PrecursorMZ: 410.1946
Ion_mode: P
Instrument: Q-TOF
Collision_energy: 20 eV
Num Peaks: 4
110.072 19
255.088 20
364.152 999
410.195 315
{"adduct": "[M+H]+", "neutral_mass": "409.1862", "precursor_ion": "C20H24N7O3+", "fragments": "364.152 C18H18N7O2+", "neutral_losses": "C2H6O (ethanol) to 364.152", "formula": "C20H23N7O3", "rdbe": "13", "groups": "ester; amide; piperidine; pyrazole; pyrimidine", "smiles": "CCOC(=O)c1cnn2c(C(=O)N3CCC(N(C)c4cccnn4)CC3)ccnc12"}
